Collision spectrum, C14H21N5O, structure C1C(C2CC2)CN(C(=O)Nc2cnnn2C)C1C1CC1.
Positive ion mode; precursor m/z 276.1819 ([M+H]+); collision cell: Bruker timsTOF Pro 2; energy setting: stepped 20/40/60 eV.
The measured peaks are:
77.039 3
79.055 3
81.071 3
83.025 7
91.055 3
93.071 4
110.097 3
125.046 100
152.144 35
276.182 14
